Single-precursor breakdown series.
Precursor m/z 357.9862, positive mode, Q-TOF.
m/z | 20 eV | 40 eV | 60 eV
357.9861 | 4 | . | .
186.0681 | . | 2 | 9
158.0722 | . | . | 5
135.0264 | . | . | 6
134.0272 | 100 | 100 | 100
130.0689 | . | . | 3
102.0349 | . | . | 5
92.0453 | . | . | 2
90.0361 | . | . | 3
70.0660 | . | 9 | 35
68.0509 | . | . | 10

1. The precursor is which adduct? [M+H]+
2. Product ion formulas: 134.0272 C4H8NO2S+; 70.0660 C4H8N+
3. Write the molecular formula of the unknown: C12H12BrN3O3S
4. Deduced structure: O=S1(=O)CCCN1Cc1nc(-c2ccccc2Br)no1
